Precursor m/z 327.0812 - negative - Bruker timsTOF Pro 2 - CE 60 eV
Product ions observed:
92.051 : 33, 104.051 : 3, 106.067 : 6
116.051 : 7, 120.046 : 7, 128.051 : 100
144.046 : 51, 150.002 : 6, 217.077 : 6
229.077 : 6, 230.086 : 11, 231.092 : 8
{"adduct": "[M-H]-", "formula": "C17H16N2O3S", "smiles": "COCc1ccccc1NS(=O)(=O)c1ccc2ncccc2c1"}
